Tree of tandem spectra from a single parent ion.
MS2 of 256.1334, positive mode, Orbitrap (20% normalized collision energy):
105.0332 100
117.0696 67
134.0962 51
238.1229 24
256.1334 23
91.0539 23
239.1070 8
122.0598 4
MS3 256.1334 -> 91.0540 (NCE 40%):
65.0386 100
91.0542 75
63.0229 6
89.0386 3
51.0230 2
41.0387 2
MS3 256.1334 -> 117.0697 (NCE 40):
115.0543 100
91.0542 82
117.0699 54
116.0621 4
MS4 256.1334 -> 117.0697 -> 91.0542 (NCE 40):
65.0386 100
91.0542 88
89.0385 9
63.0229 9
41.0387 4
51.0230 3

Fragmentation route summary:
C16H18NO2+ -(C9H11NO2)-> C7H7+
C16H18NO2+ -(C7H9NO2)-> C9H9+ -(C2H2)-> C7H7+
Adduct	[M+H]+
Formula	C16H17NO2
Name	N-benzoylphenylalaninol
Smiles	O=C(NC(CO)Cc1ccccc1)c1ccccc1
